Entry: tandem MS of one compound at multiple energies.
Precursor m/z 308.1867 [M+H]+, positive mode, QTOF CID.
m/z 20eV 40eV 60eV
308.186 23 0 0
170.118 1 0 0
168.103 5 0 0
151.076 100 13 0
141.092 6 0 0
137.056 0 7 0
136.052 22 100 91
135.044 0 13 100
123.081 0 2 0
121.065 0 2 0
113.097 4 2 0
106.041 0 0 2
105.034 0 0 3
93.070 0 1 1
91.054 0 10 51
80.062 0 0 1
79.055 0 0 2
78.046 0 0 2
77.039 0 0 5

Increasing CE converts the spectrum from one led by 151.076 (C9H11O2+) to one led by 135.044 (C8H7O2+).
1. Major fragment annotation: 151.076 C9H11O2+; 136.052 C8H8O2+; 135.044 C8H7O2+; 91.054 C7H7+
2. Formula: C17H25NO4
3. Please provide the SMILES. CCC1OCCCC1C(=O)NCc1cccc(OC)c1OC
